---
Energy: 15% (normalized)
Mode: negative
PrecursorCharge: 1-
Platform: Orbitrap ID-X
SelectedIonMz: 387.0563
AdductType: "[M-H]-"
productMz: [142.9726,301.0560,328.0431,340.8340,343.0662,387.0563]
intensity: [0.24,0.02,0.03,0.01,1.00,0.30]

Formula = C19H17ClN2O3S
Class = Indolyl carboxylic acids and derivatives
Groups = carboxylic acid, amide, benzene ring, indole, aryl chloride
Smiles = CC(=O)Nc1cccc2c1c(Sc1ccc(Cl)cc1)c(C)n2CC(=O)O
